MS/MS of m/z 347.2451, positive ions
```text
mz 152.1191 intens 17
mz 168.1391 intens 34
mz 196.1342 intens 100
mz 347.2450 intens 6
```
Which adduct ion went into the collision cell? [M+H]+
Molecular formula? C19H30N4O2
Precursor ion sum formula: C19H31N4O2+
Compute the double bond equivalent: 7
Proposed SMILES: CC(C)CC(C(=O)N1CCCC(c2ncc[nH]2)C1)N1CCCCC1=O
Instrument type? Bruker timsTOF Pro 2
Energy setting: 20 eV
Collision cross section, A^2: 183.4
